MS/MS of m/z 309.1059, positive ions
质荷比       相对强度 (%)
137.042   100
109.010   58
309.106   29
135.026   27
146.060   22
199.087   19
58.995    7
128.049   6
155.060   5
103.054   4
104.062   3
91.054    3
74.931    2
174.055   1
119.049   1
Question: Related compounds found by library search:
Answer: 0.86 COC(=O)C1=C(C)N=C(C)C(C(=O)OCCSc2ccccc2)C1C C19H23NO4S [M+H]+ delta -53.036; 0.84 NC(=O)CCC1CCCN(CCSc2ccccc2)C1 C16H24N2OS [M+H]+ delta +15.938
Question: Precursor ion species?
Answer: [M+H]+
Question: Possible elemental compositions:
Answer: C12H21ClF4S (-0.8 ppm), C18H16N2OS (+0.9 ppm), C9H20Cl2F2N4O (+1.3 ppm), C8H14F2N8OS (+2.2 ppm); 27 CHNOPSFCl formulas within 5 ppm
Question: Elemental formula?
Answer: C18H16N2OS
Question: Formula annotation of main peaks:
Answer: 199.087 C12H11N2O+; 137.042 C8H9S+; 135.026 C8H7S+; 109.010 C6H5S+; 58.995 C2H3S+
Question: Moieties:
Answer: amide, thioether, benzene ring, pyridine
Question: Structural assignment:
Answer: C(CNC(=O)c1ccc2ccccc2n1)Sc1ccccc1
Question: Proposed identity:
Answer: N-[2-(Phenylsulfanyl)ethyl]-2-quinolinecarboxamide
Question: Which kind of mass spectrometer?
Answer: Orbitrap ID-X
Question: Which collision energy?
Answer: stepped or merged NCE 20/30/60
